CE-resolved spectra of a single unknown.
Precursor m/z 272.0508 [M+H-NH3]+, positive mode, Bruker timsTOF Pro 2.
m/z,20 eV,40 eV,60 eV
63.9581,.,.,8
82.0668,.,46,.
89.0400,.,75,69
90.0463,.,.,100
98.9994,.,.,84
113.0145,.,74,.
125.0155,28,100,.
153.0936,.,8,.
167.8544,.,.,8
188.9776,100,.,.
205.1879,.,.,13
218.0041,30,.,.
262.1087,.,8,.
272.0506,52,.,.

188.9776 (C7H6ClO2S+) dominates at low energy and 90.0463 (C7H6+) at high energy.
1. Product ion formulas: 218.0041 C8H9ClNO2S+, 188.9776 C7H6ClO2S+, 125.0155 C7H6Cl+, 113.0145 C6H6Cl+, 90.0463 C7H6+, 89.0400 C7H5+, 82.0668 C5H8N+
2. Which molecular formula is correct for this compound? C12H17ClN2O2S
3. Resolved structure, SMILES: Cc1cc(Cl)ccc1S(=O)(=O)N1CCCC(N)C1
